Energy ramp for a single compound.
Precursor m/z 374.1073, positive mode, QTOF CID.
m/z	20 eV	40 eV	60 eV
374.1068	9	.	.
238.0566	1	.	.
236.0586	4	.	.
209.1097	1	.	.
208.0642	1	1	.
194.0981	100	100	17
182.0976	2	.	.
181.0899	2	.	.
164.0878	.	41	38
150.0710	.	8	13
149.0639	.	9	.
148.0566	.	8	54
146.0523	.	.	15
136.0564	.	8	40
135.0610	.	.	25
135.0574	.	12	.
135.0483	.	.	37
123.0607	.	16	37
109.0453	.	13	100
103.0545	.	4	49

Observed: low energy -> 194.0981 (C11H13FNO+) base peak; high energy -> 109.0453 (C7H6F+) base peak.
- State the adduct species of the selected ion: [M+H]+
- Peak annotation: 194.0981 C11H13FNO+, 164.0878 C10H11FN+, 150.0710 C9H9FN+, 148.0566 C9H7FN+, 146.0523 C10H7F+, 136.0564 C8H7FN+, 135.0610 C9H8F+, 135.0483 C8H6FN+
- Deduce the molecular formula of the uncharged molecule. C19H17ClFN3O2
- SMILES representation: c1(-c2noc(CN3CCOC(c4ccc(F)cc4)C3)n2)cccc(Cl)c1
